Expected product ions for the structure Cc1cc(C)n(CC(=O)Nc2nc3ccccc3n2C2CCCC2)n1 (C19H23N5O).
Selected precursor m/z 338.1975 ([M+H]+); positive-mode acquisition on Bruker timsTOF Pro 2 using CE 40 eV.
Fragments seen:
mz,intensity
82.0655,4
109.0764,74
134.0716,100
137.0713,49
146.0716,12
160.0508,2
174.0666,4
202.1343,15
Ion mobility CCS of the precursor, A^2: 185.2
